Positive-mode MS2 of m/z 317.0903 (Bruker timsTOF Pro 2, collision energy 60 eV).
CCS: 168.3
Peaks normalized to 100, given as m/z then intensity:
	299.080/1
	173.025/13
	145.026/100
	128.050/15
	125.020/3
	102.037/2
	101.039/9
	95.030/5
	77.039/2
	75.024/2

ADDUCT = [M+H]+
FORMULA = C17H11F3N2O
RDBE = 12
SMILES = O=C(Nc1cccc2cccnc12)c1cccc(C(F)(F)F)c1
